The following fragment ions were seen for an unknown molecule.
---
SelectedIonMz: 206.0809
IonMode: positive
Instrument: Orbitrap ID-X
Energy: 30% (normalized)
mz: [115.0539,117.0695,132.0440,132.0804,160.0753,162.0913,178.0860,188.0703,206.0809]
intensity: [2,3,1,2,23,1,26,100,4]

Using [M+H]+, the arithmetic 206.0809 - 1.0073 gives 205.0736 Da for M.
Formula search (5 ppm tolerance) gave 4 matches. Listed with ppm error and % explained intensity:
C9H13F2NS -0.3 ppm, 0%
C11H11NO3 -1.3 ppm, 100%
C6H12ClN5O +2.9 ppm, 0%
C5H12N5O2P +3.7 ppm, 0%
Result: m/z 188.0703 explained (C11H10NO2+, C11H11NO3); not explained (C9H13F2NS).
Scoring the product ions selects C11H11NO3 (mass error -1.3 ppm, RDBE 7).
The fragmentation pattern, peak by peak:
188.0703 C11H10NO2+, loss of water (H2O)
178.0860 C10H12NO2+, loss of carbon monoxide (CO)
160.0753 C10H10NO+, loss of formic acid (or H2O + CO) (CH2O2)
117.0695 C9H9+, loss of C2H3NO3
Formula C11H11NO3 - structure O=C(O)c1cccc(N2CCCC2=O)c1.
